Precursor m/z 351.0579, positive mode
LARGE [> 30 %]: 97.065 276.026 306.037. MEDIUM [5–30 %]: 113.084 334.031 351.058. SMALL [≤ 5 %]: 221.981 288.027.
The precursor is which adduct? [M+H]+. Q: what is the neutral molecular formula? C13H16ClFN2O4S. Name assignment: 4-[(5-chloro-2-fluorobenzenesulfonamido)methyl]oxane-4-carboxamide. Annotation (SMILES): NC(=O)C1(CNS(=O)(=O)c2cc(Cl)ccc2F)CCOCC1. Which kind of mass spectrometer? Bruker timsTOF Pro 2. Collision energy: 20 eV. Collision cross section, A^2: 175.4.
